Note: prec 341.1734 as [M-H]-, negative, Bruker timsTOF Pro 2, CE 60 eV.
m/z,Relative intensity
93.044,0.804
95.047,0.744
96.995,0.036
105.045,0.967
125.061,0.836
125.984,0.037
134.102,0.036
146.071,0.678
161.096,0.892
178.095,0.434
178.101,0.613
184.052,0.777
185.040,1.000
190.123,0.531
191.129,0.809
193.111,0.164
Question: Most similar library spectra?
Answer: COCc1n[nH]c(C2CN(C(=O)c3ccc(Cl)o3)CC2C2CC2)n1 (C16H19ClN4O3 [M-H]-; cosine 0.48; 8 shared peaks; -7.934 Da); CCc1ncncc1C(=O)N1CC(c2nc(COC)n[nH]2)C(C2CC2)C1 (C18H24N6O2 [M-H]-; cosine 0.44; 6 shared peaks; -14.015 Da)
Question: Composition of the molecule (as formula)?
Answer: C17H22N6O2
Question: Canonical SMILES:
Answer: COCc1n[nH]c(C2CN(C(=O)c3cncnc3C)CC2C2CC2)n1
